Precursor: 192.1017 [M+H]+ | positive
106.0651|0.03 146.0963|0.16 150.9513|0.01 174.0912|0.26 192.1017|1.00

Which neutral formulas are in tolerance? C11H13NO2 (-1.1 ppm), C6H14ClN5 (+3.4 ppm)
Neutral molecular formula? C11H13NO2
Identify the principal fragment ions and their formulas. 174.0912 C11H12NO+; 146.0963 C10H12N+
Neutral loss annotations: H2O (water) to 174.0912, CH2O2 (formic acid (or H2O + CO)) to 146.0963
Structural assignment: O=C(O)C1CCN(c2ccccc2)C1
Instrument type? Orbitrap ID-X
Collision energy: NCE 15
